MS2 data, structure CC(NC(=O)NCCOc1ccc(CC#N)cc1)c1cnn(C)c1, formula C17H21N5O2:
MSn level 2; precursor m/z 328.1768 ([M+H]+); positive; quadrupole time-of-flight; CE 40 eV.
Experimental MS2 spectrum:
mz,intensity,formula
70.029,2,C3H4NO+
82.065,3,
83.060,9,C4H7N2+
109.076,100,C6H9N2+
152.083,11,C7H10N3O+
CCS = 170.7
